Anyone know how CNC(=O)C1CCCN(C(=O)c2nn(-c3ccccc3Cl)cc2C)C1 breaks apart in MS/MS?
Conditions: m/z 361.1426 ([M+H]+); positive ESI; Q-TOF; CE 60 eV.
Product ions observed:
Mz <- c(111.000, 128.050, 129.057, 138.011, 151.019, 155.061, 157.053, 162.011, 164.027, 184.064, 219.033)
i <- c(23, 7, 5, 26, 5, 99, 3, 6, 7, 6, 100)
CCS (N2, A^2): 183.0
